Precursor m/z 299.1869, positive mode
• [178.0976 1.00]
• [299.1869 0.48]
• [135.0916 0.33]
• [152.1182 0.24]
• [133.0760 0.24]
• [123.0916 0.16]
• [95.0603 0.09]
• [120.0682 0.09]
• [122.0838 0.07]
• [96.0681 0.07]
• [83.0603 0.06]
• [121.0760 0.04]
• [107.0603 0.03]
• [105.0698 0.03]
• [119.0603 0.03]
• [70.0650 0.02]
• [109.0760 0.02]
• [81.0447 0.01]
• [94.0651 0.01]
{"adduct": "[M+H]+", "neutral_mass": "298.1794", "formula": "C17H22N4O", "smiles": "Cn1ccnc1C1CCN(C(=O)NCCc2ccccc2)C1", "instrument": "Orbitrap ID-X", "collision_energy": "NCE 20/30/60 merged"}
